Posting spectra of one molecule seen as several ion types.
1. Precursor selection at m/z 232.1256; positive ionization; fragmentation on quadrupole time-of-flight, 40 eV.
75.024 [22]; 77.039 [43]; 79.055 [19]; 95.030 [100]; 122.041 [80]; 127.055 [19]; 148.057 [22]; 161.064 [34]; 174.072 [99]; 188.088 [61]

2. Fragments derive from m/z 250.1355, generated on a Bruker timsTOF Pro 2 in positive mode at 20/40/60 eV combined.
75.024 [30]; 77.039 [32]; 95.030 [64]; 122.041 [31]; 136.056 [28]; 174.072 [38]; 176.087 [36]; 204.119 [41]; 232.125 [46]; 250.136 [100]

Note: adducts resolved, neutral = 249.1289 from 232.1256 as [M+H-H2O]+; 249.1282 from 250.1355 as [M+H]+.
FORMULA: C13H16FN3O
FRAGMENTS: from the [M+H-H2O]+ precursor, 95.030 C6H4F+, 79.055 C6H7+, 77.039 C6H5+, 75.024 C6H3+
SMILES: CCC(C)(O)Cc1cn(-c2ccccc2F)nn1
